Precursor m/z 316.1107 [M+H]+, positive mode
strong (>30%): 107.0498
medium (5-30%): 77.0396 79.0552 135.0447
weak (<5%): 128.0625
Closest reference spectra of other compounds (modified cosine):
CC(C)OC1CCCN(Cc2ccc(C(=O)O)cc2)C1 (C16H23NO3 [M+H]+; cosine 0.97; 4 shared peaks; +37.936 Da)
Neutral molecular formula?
C18H18ClNO2
Formula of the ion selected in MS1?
C18H19ClNO2+
Key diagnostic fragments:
77.0396 = phenyl
State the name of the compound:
4-{[3-(4-chlorophenyl)pyrrolidin-1-yl]methyl}benzoic acid
Identify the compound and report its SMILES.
OC(=O)c1ccc(CN2CCC(c3ccc(Cl)cc3)C2)cc1
Which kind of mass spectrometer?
Bruker timsTOF Pro 2
Which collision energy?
60 eV
CCS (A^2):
182.2
